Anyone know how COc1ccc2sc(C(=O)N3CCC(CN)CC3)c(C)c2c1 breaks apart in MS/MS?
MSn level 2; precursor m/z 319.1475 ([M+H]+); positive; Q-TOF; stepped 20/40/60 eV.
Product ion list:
Peak	peak_mz	RelativeIntensity
1	134.019	27
2	162.014	12
3	177.038	20
4	205.033	100
5	319.148	9
Ion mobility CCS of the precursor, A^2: 177.7
